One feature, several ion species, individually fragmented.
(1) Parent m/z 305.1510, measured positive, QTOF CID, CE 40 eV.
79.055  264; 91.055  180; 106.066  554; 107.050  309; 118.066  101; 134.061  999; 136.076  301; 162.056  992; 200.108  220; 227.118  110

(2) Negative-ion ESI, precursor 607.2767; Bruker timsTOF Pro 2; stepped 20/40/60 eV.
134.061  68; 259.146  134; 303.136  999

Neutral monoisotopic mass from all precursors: 304.1437 from 305.1510 as [M+H]+, 304.1420 from 607.2767 as [2M-H]-.
Elemental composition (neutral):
C16H20N2O4
Annotate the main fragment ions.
from the [2M-H]- precursor, 303.136 C16H19N2O4-, 259.146 C15H19N2O2-, 134.061 C8H8NO-
Please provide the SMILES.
O=C(O)CC1CCN(C(=O)c2cc(C3CC3)[nH]c(=O)c2)CC1
